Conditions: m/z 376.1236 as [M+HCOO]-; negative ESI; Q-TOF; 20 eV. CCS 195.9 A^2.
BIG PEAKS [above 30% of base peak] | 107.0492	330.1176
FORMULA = C18H21NO3S
GROUPS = amide; benzene ring; thiophene
SMILES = Cc1cccc(OC(C)CNC(=O)c2cc3c(s2)CCOC3)c1
